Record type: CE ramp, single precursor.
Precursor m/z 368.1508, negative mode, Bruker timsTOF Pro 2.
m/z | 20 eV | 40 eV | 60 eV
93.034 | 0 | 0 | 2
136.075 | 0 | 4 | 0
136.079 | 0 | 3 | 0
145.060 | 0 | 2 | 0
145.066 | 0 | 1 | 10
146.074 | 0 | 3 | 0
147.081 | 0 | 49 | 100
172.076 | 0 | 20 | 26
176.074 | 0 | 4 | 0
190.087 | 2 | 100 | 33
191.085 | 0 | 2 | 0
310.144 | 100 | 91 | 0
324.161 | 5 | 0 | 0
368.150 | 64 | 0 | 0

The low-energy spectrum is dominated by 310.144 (C19H20NO3-), the high-energy spectrum by 147.081 (C10H11O-).
Adduct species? [M-H]-
Write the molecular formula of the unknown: C21H23NO5
Annotated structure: Cc1cc2c(cc1C)OC(C(=O)NCCc1ccc(OCC(=O)O)cc1)C2
